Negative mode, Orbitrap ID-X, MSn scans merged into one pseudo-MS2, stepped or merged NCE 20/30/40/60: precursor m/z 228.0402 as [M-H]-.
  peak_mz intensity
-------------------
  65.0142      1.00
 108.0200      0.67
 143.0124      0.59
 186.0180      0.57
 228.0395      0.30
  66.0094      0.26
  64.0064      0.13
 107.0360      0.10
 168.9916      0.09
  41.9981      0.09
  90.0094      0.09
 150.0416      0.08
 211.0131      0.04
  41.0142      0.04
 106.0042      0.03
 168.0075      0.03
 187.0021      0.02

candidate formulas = C6H16ClN3S2 (+0.3 ppm), C6H8ClN7O (-1.8 ppm), C8H11ClF3NO (-2.8 ppm); 8 CHNOPSFCl formulas within 5 ppm
formula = C6H8ClN7O
fragments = 168.9916 C5H2ClN4O-; 143.0124 C4H4ClN4-; 107.0360 C4H3N4-; 66.0094 C2N3-; 41.9981 CNO-
class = Pyrazines
smiles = NC(N)=NC(=O)c1nc(Cl)c(N)nc1N
name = Amiloride
